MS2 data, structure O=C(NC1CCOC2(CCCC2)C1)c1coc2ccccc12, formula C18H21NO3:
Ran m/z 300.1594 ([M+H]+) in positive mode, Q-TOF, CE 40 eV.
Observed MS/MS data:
mass_to_charge=162.056; int=17; annotation=C9H8NO2+
mass_to_charge=145.029; int=100; annotation=C9H5O2+
mass_to_charge=121.102; int=11; annotation=C9H13+
mass_to_charge=119.050; int=8; annotation=C8H7O+
mass_to_charge=95.086; int=22; annotation=C7H11+
mass_to_charge=93.071; int=21; annotation=C7H9+
mass_to_charge=91.055; int=6; annotation=C7H7+
mass_to_charge=79.055; int=11; annotation=C6H7+
